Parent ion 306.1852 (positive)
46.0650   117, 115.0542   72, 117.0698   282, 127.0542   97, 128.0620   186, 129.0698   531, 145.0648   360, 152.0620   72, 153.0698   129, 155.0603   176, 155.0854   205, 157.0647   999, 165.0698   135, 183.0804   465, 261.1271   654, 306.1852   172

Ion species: [M+H]+. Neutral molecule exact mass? 305.1780. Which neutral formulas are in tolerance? C21H23NO (-0.1 ppm), C13H25ClFN5 (-1.1 ppm), C14H20FN7 (+4.9 ppm); 9 CHNOPSFCl formulas within 5 ppm. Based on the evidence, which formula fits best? C21H23NO. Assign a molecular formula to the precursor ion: C21H24NO+. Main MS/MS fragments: 261.1271 C19H17O+, 183.0804 C13H11O+, 157.0647 C11H9O+, 155.0854 C12H11+, 145.0648 C10H9O+, 129.0698 C10H9+, 128.0620 C10H8+, 117.0698 C9H9+. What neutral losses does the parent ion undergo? C2H7N (dimethylamine or ethylamine) to 261.1271. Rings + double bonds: 11. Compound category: Benzenoids / Naphthalenes. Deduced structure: c12ccccc1cccc2OCCC(c1ccccc1)N(C)C. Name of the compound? Dapoxetine. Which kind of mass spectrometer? Orbitrap ID-X, MSn scans merged into one pseudo-MS2. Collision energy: NCE 15/20/40/60 merged.
